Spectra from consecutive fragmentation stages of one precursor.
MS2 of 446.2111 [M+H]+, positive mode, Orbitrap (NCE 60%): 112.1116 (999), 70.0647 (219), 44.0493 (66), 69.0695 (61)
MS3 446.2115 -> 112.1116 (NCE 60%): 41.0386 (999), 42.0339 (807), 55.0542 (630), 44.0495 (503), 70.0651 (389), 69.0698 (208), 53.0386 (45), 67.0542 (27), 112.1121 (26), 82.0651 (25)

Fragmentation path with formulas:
C23H32N3O4S+ -(C16H18N2O4S)-> C7H14N+
{"formula": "C23H31N3O4S", "smiles": "s1c(C(=O)OC)c(NC(=O)CN2CCC(C)CC2)c2c3c(c(C)nc12)COC(C)(C)C3"}
